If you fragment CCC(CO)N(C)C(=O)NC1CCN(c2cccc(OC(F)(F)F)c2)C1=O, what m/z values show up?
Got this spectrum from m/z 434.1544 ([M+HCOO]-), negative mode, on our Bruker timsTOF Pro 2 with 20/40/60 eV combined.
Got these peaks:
mz | RA | annotation
:--- | :--- | :---
388.1487 | 1.000 | C17H21F3N3O4-
285.0487 | 0.288 | C12H8F3N2O3-
231.0746 | 0.023 | C10H10F3N2O-
229.0592 | 0.112 | C10H8F3N2O-
176.0325 | 0.023 | 
84.9904 | 0.055 | CF3O-
Collision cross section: 199.4
